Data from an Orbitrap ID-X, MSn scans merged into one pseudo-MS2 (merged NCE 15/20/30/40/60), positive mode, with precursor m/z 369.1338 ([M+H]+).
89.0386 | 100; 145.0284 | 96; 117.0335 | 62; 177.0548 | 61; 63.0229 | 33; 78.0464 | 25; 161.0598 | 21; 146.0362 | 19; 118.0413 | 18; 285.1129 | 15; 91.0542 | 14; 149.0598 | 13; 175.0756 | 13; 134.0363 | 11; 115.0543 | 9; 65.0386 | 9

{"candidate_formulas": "C22H24OS2 (-0.9 ppm), C21H20O6 (+1.5 ppm), C15H21F4N2O2P (-3.1 ppm), C19H25FO2S2 (-4.0 ppm), C17H19F3N4S (-4.7 ppm); 53 CHNOPSFCl formulas within 5 ppm", "formula": "C21H20O6", "diagnostic_ions": "177.0548 = feruloyl acylium, 91.0542 = benzyl/tropylium", "smiles": "COc1cc(C=CC(=O)CC(=O)C=Cc2ccc(O)c(OC)c2)ccc1O", "name": "curcumin"}
